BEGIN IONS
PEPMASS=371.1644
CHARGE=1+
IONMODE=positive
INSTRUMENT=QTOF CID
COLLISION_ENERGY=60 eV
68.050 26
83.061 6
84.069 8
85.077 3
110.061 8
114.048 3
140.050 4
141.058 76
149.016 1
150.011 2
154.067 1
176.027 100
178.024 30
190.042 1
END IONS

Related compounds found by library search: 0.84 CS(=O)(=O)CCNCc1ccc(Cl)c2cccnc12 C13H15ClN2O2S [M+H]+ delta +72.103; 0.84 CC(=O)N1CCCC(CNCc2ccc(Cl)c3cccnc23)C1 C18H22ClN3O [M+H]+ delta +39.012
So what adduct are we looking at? [M+H]+
What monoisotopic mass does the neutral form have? 370.1560
Which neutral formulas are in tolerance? C16H24FN4O3P (+0.3 ppm), C18H22N6OS (-1.2 ppm), C20H23ClN4O (+2.9 ppm), C11H24F5N4O2P (+3.8 ppm), C14H24F2N2O7 (+5.3 ppm); 82 CHNOPSFCl formulas within 10 ppm
Based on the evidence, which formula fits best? C20H23ClN4O
What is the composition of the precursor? C20H24ClN4O+
Can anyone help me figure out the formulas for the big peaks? 176.027 C10H7ClN+; 141.058 C10H7N+; 140.050 C10H6N+; 110.061 C6H8NO+; 84.069 C4H8N2+; 83.061 C4H7N2+; 68.050 C4H6N+
Sum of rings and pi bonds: 11
Which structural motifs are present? tertiary amine; benzene ring; pyridine; piperazine; aryl chloride
Give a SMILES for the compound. Cc1noc(C)c1CN1CCN(Cc2ccc(Cl)c3cccnc23)CC1
